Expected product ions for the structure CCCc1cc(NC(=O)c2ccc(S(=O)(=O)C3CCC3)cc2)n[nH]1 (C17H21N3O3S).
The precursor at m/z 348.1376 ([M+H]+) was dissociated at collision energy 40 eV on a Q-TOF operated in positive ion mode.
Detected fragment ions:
121.029|18  127.087|2  151.993|3  153.001|5  168.996|10  211.111|100  223.043|16  227.106|6  228.113|4  229.122|49  248.049|7  248.086|3  259.078|23  260.085|15  276.081|96  283.168|3  294.091|13  302.096|17  330.128|54  348.139|3
CCS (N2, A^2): 196.1
